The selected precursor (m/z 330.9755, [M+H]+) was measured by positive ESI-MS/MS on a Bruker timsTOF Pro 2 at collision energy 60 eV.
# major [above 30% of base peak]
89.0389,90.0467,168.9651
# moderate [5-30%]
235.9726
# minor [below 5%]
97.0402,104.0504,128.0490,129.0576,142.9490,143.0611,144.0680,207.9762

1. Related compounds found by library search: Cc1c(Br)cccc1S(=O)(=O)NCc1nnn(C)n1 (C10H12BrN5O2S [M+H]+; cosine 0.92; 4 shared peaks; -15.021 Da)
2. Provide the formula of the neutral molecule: C11H11BrN2O3S
3. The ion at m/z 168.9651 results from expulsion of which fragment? C4H6N2O3S
4. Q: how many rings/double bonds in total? 7
5. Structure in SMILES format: Cc1ccc(Br)c(S(=O)(=O)Nc2cc(C)on2)c1
